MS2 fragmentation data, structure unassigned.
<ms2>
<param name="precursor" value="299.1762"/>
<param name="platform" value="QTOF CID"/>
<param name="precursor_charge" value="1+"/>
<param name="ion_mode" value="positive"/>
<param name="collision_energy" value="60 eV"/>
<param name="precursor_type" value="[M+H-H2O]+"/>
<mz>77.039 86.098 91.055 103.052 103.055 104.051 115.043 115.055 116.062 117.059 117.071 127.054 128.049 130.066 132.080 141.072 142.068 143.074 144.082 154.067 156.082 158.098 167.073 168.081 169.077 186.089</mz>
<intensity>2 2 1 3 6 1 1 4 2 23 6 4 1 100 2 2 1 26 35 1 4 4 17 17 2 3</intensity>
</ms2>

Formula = C18H24N2O3
Smiles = CC(=O)N1CCCCC1C(=O)NCC1(O)Cc2ccccc2C1
Name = 1-acetyl-N-[(2-hydroxy-2,3-dihydro-1H-inden-2-yl)methyl]piperidine-2-carboxamide
